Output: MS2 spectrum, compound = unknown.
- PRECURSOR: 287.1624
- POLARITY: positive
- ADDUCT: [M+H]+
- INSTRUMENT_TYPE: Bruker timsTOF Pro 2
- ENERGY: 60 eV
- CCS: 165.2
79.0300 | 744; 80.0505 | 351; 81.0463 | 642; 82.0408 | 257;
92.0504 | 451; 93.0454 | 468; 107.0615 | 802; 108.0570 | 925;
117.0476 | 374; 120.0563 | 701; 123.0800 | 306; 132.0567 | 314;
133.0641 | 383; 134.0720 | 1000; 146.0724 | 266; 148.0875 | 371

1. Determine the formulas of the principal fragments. 134.0720 C7H8N3+, 108.0570 C5H6N3+, 107.0615 C6H7N2+
2. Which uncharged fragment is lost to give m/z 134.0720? C7H11N3O
3. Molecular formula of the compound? C14H18N6O
4. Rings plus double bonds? 9
5. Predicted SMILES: c1cnc(NCC2CCC(c3nc(C4CC4)n[nH]3)O2)cn1
